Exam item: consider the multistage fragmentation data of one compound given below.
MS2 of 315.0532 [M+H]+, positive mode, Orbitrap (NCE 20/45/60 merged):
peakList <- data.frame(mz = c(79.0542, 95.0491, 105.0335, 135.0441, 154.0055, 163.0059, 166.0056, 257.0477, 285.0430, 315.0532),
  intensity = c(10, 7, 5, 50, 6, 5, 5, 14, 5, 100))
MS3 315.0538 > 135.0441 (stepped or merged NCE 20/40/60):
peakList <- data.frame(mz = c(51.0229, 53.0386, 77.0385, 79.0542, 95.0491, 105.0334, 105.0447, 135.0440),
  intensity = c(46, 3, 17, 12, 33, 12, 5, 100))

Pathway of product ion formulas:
C16H12ClN2O3+ -(C8H5ClN2O)-> C8H7O2+
Q: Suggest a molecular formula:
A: C16H11ClN2O3
Q: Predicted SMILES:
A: O=c1[nH]c(Cc2cccc3c2OCO3)nc2cc(Cl)ccc12
